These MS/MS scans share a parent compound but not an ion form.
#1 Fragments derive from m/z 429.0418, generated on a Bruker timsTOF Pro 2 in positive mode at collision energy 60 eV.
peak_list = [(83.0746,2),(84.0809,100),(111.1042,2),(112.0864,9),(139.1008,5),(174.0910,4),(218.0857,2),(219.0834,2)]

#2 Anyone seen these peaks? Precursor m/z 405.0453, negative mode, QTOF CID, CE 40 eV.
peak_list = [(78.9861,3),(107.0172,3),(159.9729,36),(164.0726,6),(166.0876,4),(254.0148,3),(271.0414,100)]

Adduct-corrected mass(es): 406.0526 from 429.0418 as [M+Na]+, 406.0526 from 405.0453 as [M-H]-.
{"formula": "C16H20Cl2N2O4S", "fragments": "from the [M-H]- precursor, 271.0414 C12H13Cl2N2O-, 166.0876 C9H12NO2-, 164.0726 C9H10NO2-, 159.9729 C6H4Cl2N-, 107.0172 C3H7O2S-", "smiles": "CC(C(=O)N1CCCCC1C(=O)Nc1ccc(Cl)c(Cl)c1)S(C)(=O)=O", "name": "N-(3,4-dichlorophenyl)-1-(2-methanesulfonylpropanoyl)piperidine-2-carboxamide"}
